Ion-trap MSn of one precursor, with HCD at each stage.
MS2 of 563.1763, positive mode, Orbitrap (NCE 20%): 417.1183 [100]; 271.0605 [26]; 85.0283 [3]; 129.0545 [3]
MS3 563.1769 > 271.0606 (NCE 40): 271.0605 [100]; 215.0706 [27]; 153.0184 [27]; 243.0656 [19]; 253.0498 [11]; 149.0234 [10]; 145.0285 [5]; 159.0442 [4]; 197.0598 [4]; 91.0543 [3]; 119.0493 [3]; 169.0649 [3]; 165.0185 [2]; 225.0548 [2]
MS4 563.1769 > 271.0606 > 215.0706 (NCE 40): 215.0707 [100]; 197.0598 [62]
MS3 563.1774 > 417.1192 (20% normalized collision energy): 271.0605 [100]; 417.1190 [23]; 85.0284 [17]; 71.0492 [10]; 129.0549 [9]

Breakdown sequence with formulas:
C27H31O13+ -(C12H20O8)-> C15H11O5+ -(C2O2)-> C13H11O3+
C27H31O13+ -(C6H10O4)-> C21H21O9+
Selected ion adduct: [M+H]+. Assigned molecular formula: C27H30O13. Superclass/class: Phenylpropanoids and polyketides > Isoflavonoids > Isoflavonoid O-glycosides. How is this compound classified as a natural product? Shikimates and Phenylpropanoids > Isoflavonoids > Isoflavones. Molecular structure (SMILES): C1(O)C(O)C(C)OC(Oc2cc(O)c3c(=O)c(-c4ccc(OC5OC(C)C(O)C(O)C5O)cc4)coc3c2)C1O. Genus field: Streptomyces.
